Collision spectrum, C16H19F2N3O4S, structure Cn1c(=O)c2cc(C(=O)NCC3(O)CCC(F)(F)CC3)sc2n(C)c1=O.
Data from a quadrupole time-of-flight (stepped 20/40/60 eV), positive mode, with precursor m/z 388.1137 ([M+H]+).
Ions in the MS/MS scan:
66.034 3, 91.055 9, 109.045 10, 110.006 12, 111.061 28, 138.001 25, 165.996 44, 223.018 100, 225.015 7, 240.044 9, 350.098 20, 352.093 2, 370.103 53, 372.101 6, 388.114 5
